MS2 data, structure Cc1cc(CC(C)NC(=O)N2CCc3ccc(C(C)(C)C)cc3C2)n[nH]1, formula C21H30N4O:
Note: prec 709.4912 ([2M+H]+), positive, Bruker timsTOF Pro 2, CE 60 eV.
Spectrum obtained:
m/z 123.0919,8 (C7H11N2+)|166.0978,34 (C8H12N3O+)|190.1594,100 (C13H20N+)
